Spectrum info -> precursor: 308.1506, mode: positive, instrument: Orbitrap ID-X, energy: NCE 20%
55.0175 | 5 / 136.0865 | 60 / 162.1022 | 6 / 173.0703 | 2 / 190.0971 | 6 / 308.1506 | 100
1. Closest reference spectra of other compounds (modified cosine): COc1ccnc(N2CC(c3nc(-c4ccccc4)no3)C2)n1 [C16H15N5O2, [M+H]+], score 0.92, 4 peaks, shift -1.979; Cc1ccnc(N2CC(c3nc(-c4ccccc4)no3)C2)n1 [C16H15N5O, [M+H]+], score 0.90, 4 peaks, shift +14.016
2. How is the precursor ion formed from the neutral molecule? [M+H]+
3. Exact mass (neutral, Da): 307.1433
4. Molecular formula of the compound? C17H17N5O
5. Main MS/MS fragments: 162.1022 C9H12N3+; 136.0865 C7H10N3+
6. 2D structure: Cc1cnc(C)c(N2CC(c3nc(-c4ccccc4)no3)C2)n1
